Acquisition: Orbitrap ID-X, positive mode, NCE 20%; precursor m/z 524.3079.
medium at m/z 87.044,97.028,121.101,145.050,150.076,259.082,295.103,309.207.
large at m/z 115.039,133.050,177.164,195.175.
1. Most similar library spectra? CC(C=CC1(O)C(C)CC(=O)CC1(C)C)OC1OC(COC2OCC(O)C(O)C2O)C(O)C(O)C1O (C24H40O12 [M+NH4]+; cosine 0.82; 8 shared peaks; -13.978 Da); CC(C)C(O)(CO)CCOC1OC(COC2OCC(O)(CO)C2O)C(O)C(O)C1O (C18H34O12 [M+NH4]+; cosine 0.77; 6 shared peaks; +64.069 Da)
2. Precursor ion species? [M+NH4]+
3. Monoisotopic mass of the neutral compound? 506.2727
4. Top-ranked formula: C24H42O11
5. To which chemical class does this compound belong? Prenol lipids / Terpene glycosides
6. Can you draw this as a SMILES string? CC(O)C=CC1C(C)CC(OC2OC(COC3OCC(O)(CO)C3O)C(O)C(O)C2O)CC1(C)C
